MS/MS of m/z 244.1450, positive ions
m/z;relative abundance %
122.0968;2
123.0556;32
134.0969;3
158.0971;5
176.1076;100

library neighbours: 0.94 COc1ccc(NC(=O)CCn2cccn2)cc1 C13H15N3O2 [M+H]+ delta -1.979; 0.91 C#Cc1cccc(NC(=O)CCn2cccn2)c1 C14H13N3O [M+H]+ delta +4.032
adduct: [M+H]+
formula: C14H17N3O
fragments: 176.1076 C11H14NO+; 158.0971 C11H12N+; 134.0969 C9H12N+; 123.0556 C6H7N2O+
smiles: Cc1ccc(NC(=O)CCn2cccn2)cc1C
instrument: Bruker timsTOF Pro 2
collision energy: 20 eV
ccs: 159.8
